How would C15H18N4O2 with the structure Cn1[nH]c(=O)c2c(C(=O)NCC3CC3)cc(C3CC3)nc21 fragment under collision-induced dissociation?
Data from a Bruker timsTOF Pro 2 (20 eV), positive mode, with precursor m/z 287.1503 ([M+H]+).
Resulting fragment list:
188.083[3.4]; 202.099[5.7]; 215.094[24.4]; 216.079[31.1]; 233.105[76.4]; 234.103[11.0]; 245.104[8.7]; 269.140[43.2]; 287.152[100.0]
CCS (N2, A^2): 170.9
